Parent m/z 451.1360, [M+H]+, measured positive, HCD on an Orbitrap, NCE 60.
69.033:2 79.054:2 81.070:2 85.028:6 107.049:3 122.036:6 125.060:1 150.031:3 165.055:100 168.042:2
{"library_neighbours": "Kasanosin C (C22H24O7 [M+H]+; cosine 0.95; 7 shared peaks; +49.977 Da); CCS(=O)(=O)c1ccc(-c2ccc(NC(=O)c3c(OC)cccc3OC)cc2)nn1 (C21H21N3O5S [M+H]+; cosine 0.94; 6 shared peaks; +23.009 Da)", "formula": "C20H22N2O10", "precursor_ion": "C20H23N2O10+", "class": "Nucleosides, nucleotides, and analogues > Pyrimidine nucleosides", "np_class": "Carbohydrates / Nucleosides / Pyrimidine nucleos(t)ides", "smiles": "c1c(O)cc(C)c(C(=O)OC2C(CO)OC(n3ccc(=O)[nH]c3=O)C2OC(C)=O)c1OC", "name": "kipukasin B", "reported_from": "Aspergillus versicolor"}
